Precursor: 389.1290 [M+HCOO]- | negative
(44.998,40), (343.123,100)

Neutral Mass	344.1307
Formula	C17H20N4O2S
Precursor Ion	C18H21N4O4S-
Neutral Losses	CH2O2 (formic acid from the adduct) to 343.123
Smiles	CSCCNC(=O)c1cc(-c2ccco2)nc2c1cnn2C(C)C
Instrument	Orbitrap ID-X
Collision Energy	NCE 20
